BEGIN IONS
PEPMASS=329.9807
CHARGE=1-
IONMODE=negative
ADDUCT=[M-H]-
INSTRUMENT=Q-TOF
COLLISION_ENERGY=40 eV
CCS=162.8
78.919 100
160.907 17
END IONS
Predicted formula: C12H14BrNO3S. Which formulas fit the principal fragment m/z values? 160.907 C4H2BrS-, 78.919 Br-. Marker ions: 78.919 = bromide. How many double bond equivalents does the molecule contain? 6. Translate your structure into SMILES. CC1CCCN(C(=O)c2sccc2Br)C1C(=O)O.
